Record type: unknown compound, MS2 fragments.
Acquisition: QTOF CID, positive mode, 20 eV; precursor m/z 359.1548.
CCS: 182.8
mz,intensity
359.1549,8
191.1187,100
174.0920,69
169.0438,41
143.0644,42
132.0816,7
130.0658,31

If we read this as [M+H]+, the neutral should be 359.1548 - 1.0073 = 358.1475 Da.
Mass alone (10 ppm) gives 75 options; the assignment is C18H22N4O2S, error +3.3 ppm, RDBE 10.
What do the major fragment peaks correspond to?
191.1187 C11H15N2O+, loss of C7H8N2OS
174.0920 C11H12NO+, loss of C7H11N3OS
169.0438 C7H9N2OS+, loss of C11H14N2O
143.0644 C6H11N2S+, loss of C12H12N2O2
130.0658 C9H8N+, loss of C9H15N3O2S; indolylmethyl (quinolinium)
Explained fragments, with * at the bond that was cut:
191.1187 *NC(CO)Cc1c[nH]c2ccccc12
174.0920 *C(CO)Cc1c[nH]c2ccccc12
169.0438 *C(=O)Nc1ncc(CCC)s1
143.0644 *Nc1ncc(CCC)s1
Correct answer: CCCc1cnc(NC(=O)NC(CO)Cc2c[nH]c3ccccc23)s1 with formula C18H22N4O2S
